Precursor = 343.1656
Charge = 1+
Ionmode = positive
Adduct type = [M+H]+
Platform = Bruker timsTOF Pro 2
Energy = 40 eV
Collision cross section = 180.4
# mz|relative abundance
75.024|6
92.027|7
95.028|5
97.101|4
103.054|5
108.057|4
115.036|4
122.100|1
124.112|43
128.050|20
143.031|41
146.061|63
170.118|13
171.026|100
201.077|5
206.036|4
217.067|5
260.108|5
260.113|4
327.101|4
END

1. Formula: C19H22N2O4
2. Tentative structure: O=C1CC(C(=O)N2C(C(=O)O)CC3CCCCC32)c2ccccc2N1
3. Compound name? 1-(2-oxo-1,2,3,4-tetrahydroquinoline-4-carbonyl)-octahydro-1H-indole-2-carboxylic acid
